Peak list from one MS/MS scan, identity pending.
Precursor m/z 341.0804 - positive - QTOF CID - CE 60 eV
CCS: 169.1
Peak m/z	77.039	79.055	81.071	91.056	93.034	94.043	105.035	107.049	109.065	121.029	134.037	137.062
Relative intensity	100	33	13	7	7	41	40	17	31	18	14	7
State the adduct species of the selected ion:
[M+H]+
Assigned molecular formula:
C14H16N2O6S
SMILES:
CCc1oncc1NS(=O)(=O)c1ccc(OC)c(CC(=O)O)c1
